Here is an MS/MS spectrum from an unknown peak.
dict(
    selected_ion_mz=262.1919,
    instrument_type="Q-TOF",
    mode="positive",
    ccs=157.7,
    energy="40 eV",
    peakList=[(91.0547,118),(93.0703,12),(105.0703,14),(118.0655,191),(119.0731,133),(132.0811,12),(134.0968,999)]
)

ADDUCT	[M+H]+
FORMULA	C15H23N3O
SMILES	CNC(=O)C1CCCN1Cc1ccccc1N(C)C
